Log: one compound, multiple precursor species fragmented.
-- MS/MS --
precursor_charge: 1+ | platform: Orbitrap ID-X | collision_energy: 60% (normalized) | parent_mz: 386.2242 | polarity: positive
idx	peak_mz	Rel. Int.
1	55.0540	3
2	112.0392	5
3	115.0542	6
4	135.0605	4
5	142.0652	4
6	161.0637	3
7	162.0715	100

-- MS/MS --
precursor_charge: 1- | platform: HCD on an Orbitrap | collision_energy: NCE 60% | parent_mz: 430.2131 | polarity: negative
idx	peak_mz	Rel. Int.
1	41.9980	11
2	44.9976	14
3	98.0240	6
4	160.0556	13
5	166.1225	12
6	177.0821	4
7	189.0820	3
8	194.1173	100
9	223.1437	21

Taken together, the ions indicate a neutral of 385.2169 from 386.2242 as [M+H]+; 385.2149 from 430.2131 as [M+HCOO]-.
formula	C22H28FN3O2
fragments	from the [M+HCOO]- precursor, 223.1437 C12H19N2O2-; 194.1173 C11H16NO2-; 166.1225 C10H16NO-; 160.0556 C10H7FN-; 41.9980 CNO-
class	Organoheterocyclic compounds > Indoles and derivatives > Indoles
smiles	O=C(NC1CCCCCC1)C1CC(=O)N(CCc2c[nH]c3ccc(F)cc23)C1
